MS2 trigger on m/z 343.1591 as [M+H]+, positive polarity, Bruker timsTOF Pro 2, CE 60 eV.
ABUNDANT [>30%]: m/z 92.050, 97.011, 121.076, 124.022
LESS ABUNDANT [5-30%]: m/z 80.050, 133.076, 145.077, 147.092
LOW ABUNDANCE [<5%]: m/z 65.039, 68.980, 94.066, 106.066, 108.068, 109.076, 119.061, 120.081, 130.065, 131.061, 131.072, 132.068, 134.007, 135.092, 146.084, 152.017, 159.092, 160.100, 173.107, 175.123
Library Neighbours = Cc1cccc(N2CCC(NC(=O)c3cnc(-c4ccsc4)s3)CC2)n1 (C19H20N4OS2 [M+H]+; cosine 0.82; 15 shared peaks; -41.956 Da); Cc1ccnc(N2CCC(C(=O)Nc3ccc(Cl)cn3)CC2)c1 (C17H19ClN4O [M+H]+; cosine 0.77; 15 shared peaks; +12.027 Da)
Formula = C18H22N4OS
Fragments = 159.092 C10H11N2+; 147.092 C9H11N2+; 145.077 C9H9N2+; 133.076 C8H9N2+; 124.022 C6H6NS+; 121.076 C7H9N2+; 92.050 C6H6N+; 80.050 C5H6N+
Groups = amide; pyridine; piperidine; thiazole
Name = 4-cyclopropyl-N-[1-(5-methylpyridin-2-yl)piperidin-4-yl]-1,3-thiazole-5-carboxamide
Smiles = C1CC1c1ncsc1C(=O)NC1CCN(c2ccc(C)cn2)CC1
